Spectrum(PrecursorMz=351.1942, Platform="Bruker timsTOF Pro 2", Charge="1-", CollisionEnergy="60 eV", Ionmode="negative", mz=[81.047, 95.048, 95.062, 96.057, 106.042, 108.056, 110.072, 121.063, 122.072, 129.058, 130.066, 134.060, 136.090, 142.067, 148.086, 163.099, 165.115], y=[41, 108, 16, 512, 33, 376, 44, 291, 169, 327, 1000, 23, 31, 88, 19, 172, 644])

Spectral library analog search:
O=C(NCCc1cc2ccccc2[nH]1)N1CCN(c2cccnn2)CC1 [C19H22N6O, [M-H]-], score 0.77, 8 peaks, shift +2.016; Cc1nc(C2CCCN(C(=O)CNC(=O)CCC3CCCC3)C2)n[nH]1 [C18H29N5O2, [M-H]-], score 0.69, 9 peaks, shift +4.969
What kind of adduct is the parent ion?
[M-H]-
Molecular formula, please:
C19H24N6O
Degree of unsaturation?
11
Functional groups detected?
urea, benzene ring, indole, piperazine, pyrazole
Putative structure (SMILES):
Cc1cc(N2CCN(C(=O)NCCc3cc4ccccc4[nH]3)CC2)n[nH]1
